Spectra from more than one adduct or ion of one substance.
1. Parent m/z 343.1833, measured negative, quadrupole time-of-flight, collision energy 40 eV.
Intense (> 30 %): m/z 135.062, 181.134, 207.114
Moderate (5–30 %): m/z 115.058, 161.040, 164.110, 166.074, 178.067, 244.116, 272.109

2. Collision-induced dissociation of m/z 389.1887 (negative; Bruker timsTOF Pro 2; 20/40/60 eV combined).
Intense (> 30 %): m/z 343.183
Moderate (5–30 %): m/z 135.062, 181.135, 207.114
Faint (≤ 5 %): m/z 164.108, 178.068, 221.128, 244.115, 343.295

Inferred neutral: 344.1906 from 343.1833 as [M-H]-; 344.1905 from 389.1887 as [M+HCOO]-
formula	C20H25FN2O2
fragments	from the [M+HCOO]- precursor, 343.183 C20H24FN2O2-, 207.114 C11H15N2O2-, 181.135 C10H17N2O-, 135.062 C9H8F-
smiles	O=C(NC1(C(=O)NCC2CC2)CCCC1)C1CC1c1cccc(F)c1
name	N-(cyclopropylmethyl)-1-[2-(3-fluorophenyl)cyclopropaneamido]cyclopentane-1-carboxamide
